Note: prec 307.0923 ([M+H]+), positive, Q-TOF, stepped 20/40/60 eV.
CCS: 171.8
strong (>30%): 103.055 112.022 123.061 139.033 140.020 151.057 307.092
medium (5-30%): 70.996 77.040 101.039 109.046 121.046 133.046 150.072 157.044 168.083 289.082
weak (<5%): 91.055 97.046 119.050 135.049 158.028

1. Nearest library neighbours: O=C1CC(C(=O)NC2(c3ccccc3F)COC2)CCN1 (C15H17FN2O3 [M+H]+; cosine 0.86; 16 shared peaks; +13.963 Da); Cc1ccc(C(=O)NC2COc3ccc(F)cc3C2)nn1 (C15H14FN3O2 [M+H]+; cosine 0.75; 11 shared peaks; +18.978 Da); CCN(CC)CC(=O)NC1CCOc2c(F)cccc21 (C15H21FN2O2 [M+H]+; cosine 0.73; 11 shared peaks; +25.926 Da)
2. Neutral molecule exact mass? 306.0838
3. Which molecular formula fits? C15H15FN2O2S
4. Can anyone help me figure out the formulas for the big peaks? 150.072 C9H9FN+; 123.061 C8H8F+; 109.046 C7H6F+
5. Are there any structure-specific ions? 109.046 = fluorobenzyl
6. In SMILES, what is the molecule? Fc1ccccc1C1(NC(=O)Cc2csc(C)n2)COC1
